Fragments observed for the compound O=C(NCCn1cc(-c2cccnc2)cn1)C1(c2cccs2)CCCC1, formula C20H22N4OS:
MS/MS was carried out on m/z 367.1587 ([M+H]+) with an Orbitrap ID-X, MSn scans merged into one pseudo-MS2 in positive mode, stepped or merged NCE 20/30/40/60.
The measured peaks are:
#MZ	Relative	ion
44.979	27
53.039	42	C4H5+
67.054	14	C5H7+
72.044	16	C3H6NO+
91.054	11
97.011	100	C5H5S+
117.057	18
146.071	59	C8H8N3+
151.057	40	C9H11S+
189.113	40	C10H13N4+
222.095	44	C12H16NOS+
367.158	34	C20H23N4OS+
